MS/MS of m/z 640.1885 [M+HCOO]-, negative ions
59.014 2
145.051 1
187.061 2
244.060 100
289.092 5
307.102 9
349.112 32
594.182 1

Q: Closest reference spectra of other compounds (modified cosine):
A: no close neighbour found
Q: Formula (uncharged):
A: C27H33NO14
Q: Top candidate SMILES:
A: COc1c2ccoc2nc2c(OC)c(OC3OC(C)C(O)C(OC4OC(CO)C(O)C(O)C4O)C3OC(C)=O)ccc12
Q: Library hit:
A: Haplosidine
Q: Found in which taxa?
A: Haplophyllum acutifolium
Q: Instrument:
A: Orbitrap ID-X
Q: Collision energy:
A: NCE 15
